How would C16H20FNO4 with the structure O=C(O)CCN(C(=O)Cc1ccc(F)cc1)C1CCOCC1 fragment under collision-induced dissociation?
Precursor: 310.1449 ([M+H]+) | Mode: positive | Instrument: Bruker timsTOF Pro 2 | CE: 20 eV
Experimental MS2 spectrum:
DOMINANT, above 30% of base peak at m/z 174.113,208.077.
INTERMEDIATE, 5-30% at m/z 85.065,109.045,114.091,226.088,292.135,310.145.
